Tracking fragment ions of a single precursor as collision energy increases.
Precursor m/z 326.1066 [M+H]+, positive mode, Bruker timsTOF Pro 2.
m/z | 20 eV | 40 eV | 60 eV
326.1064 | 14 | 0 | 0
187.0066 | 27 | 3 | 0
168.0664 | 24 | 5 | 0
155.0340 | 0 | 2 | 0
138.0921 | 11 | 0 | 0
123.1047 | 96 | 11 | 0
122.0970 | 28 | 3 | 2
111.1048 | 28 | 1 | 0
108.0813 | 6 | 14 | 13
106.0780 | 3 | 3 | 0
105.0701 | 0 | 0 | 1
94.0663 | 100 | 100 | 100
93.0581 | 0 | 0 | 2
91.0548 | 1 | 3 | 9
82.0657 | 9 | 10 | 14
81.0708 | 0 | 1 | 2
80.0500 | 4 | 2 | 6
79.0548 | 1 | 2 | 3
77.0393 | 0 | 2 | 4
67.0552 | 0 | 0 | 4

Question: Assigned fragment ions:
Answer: 187.0066 C7H7O4S+; 123.1047 C8H13N+; 122.0970 C8H12N+; 111.1048 C7H13N+; 108.0813 C7H10N+; 94.0663 C6H8N+
Question: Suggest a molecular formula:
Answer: C15H19NO5S
Question: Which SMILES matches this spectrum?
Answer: COC(=O)c1cc(S(=O)(=O)NC2C3C4CCC(C4)C23)c(C)o1
